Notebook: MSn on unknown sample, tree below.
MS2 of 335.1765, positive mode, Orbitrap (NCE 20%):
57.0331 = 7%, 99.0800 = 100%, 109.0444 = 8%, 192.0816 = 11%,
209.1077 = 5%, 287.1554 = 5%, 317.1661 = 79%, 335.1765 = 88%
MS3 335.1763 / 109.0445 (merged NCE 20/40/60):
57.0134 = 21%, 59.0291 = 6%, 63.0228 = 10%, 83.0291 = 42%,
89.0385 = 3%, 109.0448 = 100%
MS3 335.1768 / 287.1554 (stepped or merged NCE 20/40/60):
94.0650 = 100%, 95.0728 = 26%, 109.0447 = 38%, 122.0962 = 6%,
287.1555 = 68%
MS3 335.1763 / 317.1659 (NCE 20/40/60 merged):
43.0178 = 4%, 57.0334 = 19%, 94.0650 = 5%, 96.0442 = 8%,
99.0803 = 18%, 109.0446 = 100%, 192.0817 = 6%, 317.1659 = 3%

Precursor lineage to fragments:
C18H24FN2O3+, minus C11H18N2O3 gives C7H6F+
C18H24FN2O3+, minus CH4O2 gives C17H20FN2O+
C18H24FN2O3+, minus H2O gives C18H22FN2O2+
Note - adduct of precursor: [M+H]+. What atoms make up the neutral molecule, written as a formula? C18H23FN2O3. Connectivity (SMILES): CC1(C(=O)NC2CCN(Cc3ccc(F)cc3)C2=O)CCCOC1. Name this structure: N-{1-[(4-fluorophenyl)methyl]-2-oxopyrrolidin-3-yl}-3-methyloxane-3-carboxamide.
